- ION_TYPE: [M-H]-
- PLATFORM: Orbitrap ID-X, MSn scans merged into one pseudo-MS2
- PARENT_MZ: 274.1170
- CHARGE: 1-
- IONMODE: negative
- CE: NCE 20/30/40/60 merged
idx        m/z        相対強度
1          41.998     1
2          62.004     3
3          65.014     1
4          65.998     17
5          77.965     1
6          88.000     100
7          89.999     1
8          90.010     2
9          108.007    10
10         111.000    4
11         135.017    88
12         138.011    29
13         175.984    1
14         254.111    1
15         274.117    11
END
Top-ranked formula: C12H16F3N3O. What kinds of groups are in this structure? amide, pyrazole, trifluoromethyl. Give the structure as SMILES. FC(F)(F)c1cn[nH]c1C(=O)NC1CC(C(C)C)C1.
